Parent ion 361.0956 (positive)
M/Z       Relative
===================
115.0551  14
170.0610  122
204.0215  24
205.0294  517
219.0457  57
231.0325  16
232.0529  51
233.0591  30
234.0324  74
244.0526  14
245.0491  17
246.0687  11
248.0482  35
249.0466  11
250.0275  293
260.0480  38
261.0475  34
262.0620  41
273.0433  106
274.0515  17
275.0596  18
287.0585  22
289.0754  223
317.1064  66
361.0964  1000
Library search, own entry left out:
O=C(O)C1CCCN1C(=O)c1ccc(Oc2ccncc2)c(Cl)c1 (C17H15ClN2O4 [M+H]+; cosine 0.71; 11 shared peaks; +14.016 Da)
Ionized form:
[M+H]+
Possible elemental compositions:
C18H17ClN2O4 (+1.8 ppm), C16H19ClF2N2OS (+2.4 ppm), C13H14F6N2O3 (-7.0 ppm), C17H14F2N4OS (+7.5 ppm), C13H19F3O6S (+8.0 ppm); 122 CHNOPSFCl formulas within 10 ppm
State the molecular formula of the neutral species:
C18H17ClN2O4
Fragmentation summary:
317.1064 C17H18ClN2O2+; 289.0754 C15H14ClN2O2+; 273.0433 C14H10ClN2O2+; 260.0480 C14H11ClNO2+; 250.0275 C12H9ClNO3+; 234.0324 C12H9ClNO2+; 232.0529 C13H11ClNO+; 170.0610 C11H8NO+
Propose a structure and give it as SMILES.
CC(C(=O)O)N(C(=O)c1ccc(Oc2ccncc2)c(Cl)c1)C1CC1
Instrument:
Bruker timsTOF Pro 2
CE:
20/40/60 eV combined
Collision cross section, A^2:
188.8
